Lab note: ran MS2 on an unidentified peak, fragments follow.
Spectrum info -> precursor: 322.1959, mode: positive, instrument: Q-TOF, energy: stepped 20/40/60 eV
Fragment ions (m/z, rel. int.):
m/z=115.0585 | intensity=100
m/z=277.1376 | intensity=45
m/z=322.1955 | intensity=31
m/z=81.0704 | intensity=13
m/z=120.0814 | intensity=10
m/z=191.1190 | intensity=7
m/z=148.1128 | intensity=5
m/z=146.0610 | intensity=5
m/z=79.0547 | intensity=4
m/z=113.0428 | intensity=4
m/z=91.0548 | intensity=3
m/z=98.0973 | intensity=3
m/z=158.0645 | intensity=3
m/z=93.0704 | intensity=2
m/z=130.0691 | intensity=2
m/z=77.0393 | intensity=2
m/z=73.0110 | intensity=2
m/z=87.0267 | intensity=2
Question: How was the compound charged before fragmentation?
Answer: [M+H]+
Question: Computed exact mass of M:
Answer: 321.1875
Question: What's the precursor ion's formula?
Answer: C17H28N3OS+
Question: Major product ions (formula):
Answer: 277.1376 C15H21N2OS+, 115.0585 C6H11S+, 81.0704 C6H9+
Question: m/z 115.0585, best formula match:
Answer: C6H11S+
Question: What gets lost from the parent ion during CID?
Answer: C2H7N (dimethylamine or ethylamine) to 277.1376
Question: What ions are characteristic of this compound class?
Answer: 91.0548 = benzyl/tropylium
Question: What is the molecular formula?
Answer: C17H27N3OS
Question: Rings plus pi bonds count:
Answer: 6
Question: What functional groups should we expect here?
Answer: tertiary amine; urea; thioether; benzene ring
Question: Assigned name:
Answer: 1-({4-[(dimethylamino)methyl]phenyl}methyl)-3-[(2-methylthiolan-2-yl)methyl]urea
Question: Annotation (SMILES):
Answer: c1(CNC(=O)NCC2(C)CCCS2)ccc(CN(C)C)cc1
